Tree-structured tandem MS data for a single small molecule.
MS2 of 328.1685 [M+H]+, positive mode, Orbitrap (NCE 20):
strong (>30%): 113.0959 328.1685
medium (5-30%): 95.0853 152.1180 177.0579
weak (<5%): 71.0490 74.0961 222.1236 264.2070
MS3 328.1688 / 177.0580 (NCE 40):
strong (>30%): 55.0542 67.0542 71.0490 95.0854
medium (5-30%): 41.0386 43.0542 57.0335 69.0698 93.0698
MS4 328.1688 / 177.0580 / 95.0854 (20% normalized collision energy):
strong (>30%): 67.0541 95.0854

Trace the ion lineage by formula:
C15H26N3O3S+, minus C8H13N3 gives C7H13O3S+, minus H2O3S gives C7H11+
FORMULA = C15H25N3O3S
SMILES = O=S(=O)(CCC1CCCOC1)N1CCCC(c2ccn[nH]2)C1
